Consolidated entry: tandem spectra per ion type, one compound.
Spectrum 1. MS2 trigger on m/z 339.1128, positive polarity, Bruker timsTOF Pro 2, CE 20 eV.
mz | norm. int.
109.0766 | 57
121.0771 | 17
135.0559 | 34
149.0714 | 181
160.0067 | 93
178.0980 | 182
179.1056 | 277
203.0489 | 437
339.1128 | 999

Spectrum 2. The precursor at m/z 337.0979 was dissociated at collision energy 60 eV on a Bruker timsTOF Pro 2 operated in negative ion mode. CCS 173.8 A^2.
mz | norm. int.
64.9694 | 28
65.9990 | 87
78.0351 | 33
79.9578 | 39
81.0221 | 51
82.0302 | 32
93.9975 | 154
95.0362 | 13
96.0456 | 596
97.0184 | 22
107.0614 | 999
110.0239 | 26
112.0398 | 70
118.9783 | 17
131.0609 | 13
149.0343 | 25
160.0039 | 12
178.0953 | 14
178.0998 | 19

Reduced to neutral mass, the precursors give 338.1055 from 339.1128 as [M+H]+, 338.1052 from 337.0979 as [M-H]-.
Formula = C14H18N4O4S
Fragments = from the [M+H]+ precursor, 203.0489 C7H11N2O3S+, 178.0980 C9H12N3O+, 160.0067 C5H6NO3S+, 149.0714 C8H9N2O+, 109.0766 C6H9N2+
Name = 2-(N-methyl-3,5-dimethyl-1,2-oxazole-4-sulfonamido)-N-(5-methylpyridin-2-yl)acetamide
Smiles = Cc1ccc(NC(=O)CN(C)S(=O)(=O)c2c(C)noc2C)nc1
